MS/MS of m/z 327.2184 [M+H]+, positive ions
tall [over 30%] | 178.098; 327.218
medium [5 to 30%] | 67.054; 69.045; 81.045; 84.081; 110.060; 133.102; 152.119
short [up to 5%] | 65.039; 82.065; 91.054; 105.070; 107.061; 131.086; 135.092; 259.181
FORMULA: C19H26N4O
FRAGMENTS: 178.098 C9H12N3O+, 152.119 C8H14N3+, 84.081 C5H10N+
SMILES: C1CC(n2cccn2)CCN1C(=O)NCCc1c(C)cccc1C
INSTRUMENT: Bruker timsTOF Pro 2
COLLISION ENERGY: 20/40/60 eV combined
CCS: 171.3
